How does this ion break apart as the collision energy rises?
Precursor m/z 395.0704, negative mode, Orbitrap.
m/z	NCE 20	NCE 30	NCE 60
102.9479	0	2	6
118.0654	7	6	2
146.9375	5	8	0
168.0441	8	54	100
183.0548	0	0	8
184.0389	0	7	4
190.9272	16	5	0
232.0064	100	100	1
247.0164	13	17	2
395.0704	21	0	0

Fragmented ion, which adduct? [M-H]-. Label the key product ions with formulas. 232.0064 C11H6NO3S-. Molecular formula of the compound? C20H16N2O5S. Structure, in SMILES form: OC(=O)C(Cc1ccccc1)NS(=O)(=O)c1ccc2c3c(cccc13)C(=O)N2.
